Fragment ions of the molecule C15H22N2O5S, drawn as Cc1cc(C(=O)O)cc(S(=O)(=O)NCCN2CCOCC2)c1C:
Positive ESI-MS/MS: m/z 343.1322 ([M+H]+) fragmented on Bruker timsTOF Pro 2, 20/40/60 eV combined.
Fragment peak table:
70.0650 6 / 77.0383 4 / 84.0808 3 / 88.0756 2 / 91.0541 2 / 100.0758 20 / 103.0545 3 / 114.0917 32 / 121.0648 7 / 149.0601 26 / 256.0636 5 / 343.1329 100
